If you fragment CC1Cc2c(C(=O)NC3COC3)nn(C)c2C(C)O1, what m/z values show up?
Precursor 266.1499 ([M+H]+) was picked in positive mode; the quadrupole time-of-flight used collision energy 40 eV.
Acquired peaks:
80.0494 2.4
120.0562 7.5 "C6H6N3+"
122.0722 3.1 "C6H8N3+"
148.0877 98.9 "C8H10N3+"
149.0718 100.0 "C8H9N2O+"
192.1138 85.6 "C10H14N3O+"
193.0978 46.8 "C10H13N2O2+"
266.1500 4.4 "C13H20N3O3+"
